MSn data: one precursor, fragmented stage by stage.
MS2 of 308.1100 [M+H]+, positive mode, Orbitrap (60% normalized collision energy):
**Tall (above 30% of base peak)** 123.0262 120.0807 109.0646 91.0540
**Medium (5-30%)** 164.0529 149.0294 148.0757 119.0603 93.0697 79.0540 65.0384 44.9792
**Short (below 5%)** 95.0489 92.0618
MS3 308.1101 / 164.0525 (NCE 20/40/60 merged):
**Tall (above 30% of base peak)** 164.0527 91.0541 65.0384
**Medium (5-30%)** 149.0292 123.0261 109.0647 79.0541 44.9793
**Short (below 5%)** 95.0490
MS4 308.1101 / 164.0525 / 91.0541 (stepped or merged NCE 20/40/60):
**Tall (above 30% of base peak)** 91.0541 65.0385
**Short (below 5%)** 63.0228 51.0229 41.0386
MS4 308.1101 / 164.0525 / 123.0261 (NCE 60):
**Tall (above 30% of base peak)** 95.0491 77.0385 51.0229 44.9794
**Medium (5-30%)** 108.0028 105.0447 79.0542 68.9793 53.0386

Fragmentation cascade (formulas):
C19H18NOS+, minus C10H8O gives C9H10NS+, minus C2H3NS gives C7H7+
C19H18NOS+, minus C10H8O gives C9H10NS+, minus C2H3N gives C7H7S+
1. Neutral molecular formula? C19H17NOS
2. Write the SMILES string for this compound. c12ccccc1ccc(OC(=S)N(C)c1cccc(C)c1)c2
3. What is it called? tolnaftate
